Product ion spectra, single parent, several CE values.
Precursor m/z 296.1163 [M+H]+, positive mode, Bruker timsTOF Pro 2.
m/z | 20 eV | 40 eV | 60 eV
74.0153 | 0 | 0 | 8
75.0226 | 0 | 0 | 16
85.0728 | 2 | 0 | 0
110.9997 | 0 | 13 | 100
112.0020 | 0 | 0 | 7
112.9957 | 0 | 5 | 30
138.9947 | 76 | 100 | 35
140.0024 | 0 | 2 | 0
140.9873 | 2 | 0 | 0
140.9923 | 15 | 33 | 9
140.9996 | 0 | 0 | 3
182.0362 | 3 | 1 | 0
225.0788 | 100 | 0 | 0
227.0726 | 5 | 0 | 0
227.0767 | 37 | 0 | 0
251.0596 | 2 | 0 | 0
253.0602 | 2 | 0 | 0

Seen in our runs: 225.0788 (C11H14ClN2O+) tops the low-energy scan, 110.9997 (C6H4Cl+) tops the high-energy scan.
- Which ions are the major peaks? 225.0788 C11H14ClN2O+; 138.9947 C7H4ClO+; 110.9997 C6H4Cl+; 75.0226 C6H3+
- Neutral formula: C14H18ClN3O2
- Structure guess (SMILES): CCNC(=O)N1CCN(C(=O)c2ccccc2Cl)CC1
- Compound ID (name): 4-(2-chlorobenzoyl)-N-ethylpiperazine-1-carboxamide
